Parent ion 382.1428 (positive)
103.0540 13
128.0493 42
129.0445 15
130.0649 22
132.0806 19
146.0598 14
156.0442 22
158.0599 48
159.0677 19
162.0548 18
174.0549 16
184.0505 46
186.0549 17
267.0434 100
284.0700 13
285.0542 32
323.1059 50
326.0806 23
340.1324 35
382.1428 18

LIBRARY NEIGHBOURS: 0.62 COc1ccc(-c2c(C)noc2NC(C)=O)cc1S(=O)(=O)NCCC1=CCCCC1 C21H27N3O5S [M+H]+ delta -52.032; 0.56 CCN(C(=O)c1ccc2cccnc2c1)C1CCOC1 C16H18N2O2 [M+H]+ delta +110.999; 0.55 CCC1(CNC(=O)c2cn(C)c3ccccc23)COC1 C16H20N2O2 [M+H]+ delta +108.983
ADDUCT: [M+H]+
FORMULA: C17H23N3O5S
PRECURSOR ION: C17H24N3O5S+
FRAGMENTS: 340.1324 C15H22N3O4S+, 326.0806 C13H16N3O5S+, 323.1059 C15H19N2O4S+, 267.0434 C11H11N2O4S+, 158.0599 C10H8NO+
NEUTRAL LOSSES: C2H2O (ketene) to 340.1324, C4H8 (butene) to 326.0806
SMILES: COc1ccc(-c2c(C)noc2NC(C)=O)cc1S(=O)(=O)NC(C)(C)C
NAME: N-{4-[3-(TERT-BUTYLSULFAMOYL)-4-METHOXYPHENYL]-3-METHYL-1,2-OXAZOL-5-YL}ACETAMIDE
INSTRUMENT: Orbitrap ID-X, MSn scans merged into one pseudo-MS2
COLLISION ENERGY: NCE 15/20/40/60 merged
